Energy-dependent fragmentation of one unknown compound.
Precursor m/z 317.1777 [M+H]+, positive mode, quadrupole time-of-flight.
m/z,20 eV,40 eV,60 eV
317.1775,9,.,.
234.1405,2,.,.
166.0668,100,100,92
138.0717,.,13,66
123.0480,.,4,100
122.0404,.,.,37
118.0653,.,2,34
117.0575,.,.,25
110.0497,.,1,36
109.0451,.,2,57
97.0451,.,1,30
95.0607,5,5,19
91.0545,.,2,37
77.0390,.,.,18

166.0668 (C9H9FNO+) is most intense at low collision energy but is overtaken by 123.0480 (C7H6FN+) at high collision energy.
Which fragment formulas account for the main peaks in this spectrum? 166.0668 C9H9FNO+, 138.0717 C8H9FN+, 123.0480 C7H6FN+, 122.0404 C7H5FN+, 118.0653 C8H8N+, 109.0451 C7H6F+, 97.0451 C6H6F+, 95.0607 C5H7N2+. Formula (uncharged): C17H21FN4O. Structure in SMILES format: CN(C)c1ccc(C(=O)N(Cc2nccn2C)C2CC2)cc1F. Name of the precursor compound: N-cyclopropyl-4-(dimethylamino)-3-fluoro-N-[(1-methyl-1H-imidazol-2-yl)methyl]benzamide.
